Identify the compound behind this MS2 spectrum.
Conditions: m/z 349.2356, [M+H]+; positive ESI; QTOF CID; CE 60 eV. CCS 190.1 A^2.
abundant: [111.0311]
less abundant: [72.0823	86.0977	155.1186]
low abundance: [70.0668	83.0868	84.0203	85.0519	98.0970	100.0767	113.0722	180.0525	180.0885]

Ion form [M+H]+; neutral M computed as 349.2356 - 1.0073 = 348.2283.
The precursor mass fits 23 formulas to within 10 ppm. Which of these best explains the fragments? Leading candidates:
C14H29FN6O3 -0.6 ppm, 99%
C15H33N4O3P -2.0 ppm, 100%
C16H33ClN4O2 -2.5 ppm, 99%
C17H28N6O2 +2.7 ppm, 100%
Tie-break: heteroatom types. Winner C17H28N6O2 (+2.7 ppm, RDBE 7); runner-up C15H33N4O3P needs more element kinds.
Identify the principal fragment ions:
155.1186 C8H15N2O+, loss of C9H14N4O
111.0311 C3H3N4O+, loss of C14H26N2O
100.0767 C5H10NO+, loss of C12H19N5O
86.0977 C5H12N+, loss of C12H17N5O2
72.0823 C4H10N+, loss of C13H19N5O2
70.0668 C4H8N+, loss of C13H21N5O2
Fragment-to-structure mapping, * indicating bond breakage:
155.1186 *N1CCCN(CCC)C(=O)C1
111.0311 *C(=O)Nc1ncn(*)n1
86.0977 *CCN(*)CCC
72.0823 *CN(*)CCC
The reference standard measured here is N-(1-cyclohexyl-1H-1,2,4-triazol-3-yl)-3-oxo-4-propyl-1,4-diazepane-1-carboxamide, C17H28N6O2, CCCN1CCCN(C(=O)Nc2ncn(C3CCCCC3)n2)CC1=O.
